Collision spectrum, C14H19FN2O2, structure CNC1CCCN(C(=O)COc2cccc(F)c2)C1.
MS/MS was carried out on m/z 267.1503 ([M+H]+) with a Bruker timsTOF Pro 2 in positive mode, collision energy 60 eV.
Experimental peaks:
m/z (Th) | rel_int (%) | Annotation
68.050 | 9 | C4H6N+
74.015 | 10 | C6H2+
75.023 | 21 | C6H3+
77.039 | 14 | C6H5+
82.065 | 13 | C5H8N+
84.081 | 9 | C5H10N+
95.029 | 100 | C6H4F+
97.045 | 14 | C6H6F+
